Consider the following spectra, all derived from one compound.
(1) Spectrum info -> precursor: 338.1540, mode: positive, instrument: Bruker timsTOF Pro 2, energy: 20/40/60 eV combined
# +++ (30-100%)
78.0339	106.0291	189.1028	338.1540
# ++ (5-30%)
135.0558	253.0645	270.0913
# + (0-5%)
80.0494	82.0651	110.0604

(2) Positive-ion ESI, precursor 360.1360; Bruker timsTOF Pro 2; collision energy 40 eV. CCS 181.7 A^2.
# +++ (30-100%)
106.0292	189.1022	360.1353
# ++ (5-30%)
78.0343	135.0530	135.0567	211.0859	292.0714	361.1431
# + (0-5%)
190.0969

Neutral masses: 337.1467 from 338.1540 as [M+H]+, 337.1468 from 360.1360 as [M+Na]+.
FORMULA: C16H23N3O3S
FRAGMENTS: from the [M+H]+ precursor, 253.0645 C11H13N2O3S+; 189.1028 C11H13N2O+; 135.0558 C7H7N2O+; 106.0291 C6H4NO+; 78.0339 C5H4N+
SMILES: O=C(c1ccccn1)N1CCCC(S(=O)(=O)NC2CCCC2)C1
